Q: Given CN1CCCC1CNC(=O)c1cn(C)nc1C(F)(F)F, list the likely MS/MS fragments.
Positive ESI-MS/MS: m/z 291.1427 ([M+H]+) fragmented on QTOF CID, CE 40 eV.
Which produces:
70.066	37
84.082	52
96.082	26
98.098	514
177.028	1000
291.143	27
CCS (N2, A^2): 161.4
